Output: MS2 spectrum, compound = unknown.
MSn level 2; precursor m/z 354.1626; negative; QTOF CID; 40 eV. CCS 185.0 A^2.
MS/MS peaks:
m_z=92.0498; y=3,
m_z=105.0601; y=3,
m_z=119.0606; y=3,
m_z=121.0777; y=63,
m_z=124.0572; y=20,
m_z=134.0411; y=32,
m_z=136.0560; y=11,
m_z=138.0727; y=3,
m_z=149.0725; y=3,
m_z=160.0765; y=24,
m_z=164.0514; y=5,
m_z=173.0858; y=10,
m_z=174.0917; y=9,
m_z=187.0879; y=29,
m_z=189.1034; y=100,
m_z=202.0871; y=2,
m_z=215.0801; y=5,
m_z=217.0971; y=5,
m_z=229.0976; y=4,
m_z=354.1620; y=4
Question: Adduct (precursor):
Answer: [M-H]-
Question: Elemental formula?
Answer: C20H22FN3O2
Question: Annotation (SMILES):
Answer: Cc1cc(F)ccc1NCC(=O)NCc1cccc(NC(=O)C2CC2)c1
